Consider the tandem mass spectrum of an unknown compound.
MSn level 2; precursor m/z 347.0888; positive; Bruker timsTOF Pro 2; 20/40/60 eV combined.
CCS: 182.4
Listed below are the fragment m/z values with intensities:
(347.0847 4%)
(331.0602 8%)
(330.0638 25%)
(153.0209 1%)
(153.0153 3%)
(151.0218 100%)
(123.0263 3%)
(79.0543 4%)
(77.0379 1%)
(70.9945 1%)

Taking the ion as [M+H]+, the neutral mass is 347.0888 - 1.0073 = 346.0815 Da.
formula_candidates=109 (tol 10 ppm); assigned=C17H18N2O2S2; error=+1.6 ppm; rdbe=10
Product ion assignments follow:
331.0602 C16H15N2O2S2+, loss of CH4
330.0638 C17H16NO2S2+, loss of ammonia (H3N)
151.0218 C8H7OS+, loss of C9H12N2OS
Taken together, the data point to s1c2c(c(C(N)=O)c1NC(=O)c1cc3c(s1)CCC3)CCCC2 (C17H18N2O2S2).
